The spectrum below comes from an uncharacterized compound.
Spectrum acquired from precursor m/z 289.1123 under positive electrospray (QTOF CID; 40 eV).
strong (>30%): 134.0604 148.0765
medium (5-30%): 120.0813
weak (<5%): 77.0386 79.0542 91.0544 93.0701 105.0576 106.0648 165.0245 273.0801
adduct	[M+H]+
precursor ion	C14H17N4OS+
formula	C14H16N4OS
smiles	N(C)(C)c1ccc(C(=O)Nc2nnc(C3CC3)s2)cc1
